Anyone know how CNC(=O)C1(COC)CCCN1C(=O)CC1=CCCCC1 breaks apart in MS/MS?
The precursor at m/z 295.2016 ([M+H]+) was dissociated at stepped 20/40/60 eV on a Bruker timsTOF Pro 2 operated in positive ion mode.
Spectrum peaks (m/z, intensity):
+++ [above 30% of base peak]: 114.0918 [C6H12NO+]
++ [5-30%]: 82.0659 [C5H8N+]	95.0859 [C7H11+]	173.1290 [C8H17N2O2+]	236.1652 [C14H22NO2+]	263.1759 [C15H23N2O2+]	264.1598 [C15H22NO3+]
+ [below 5%]: 123.0830
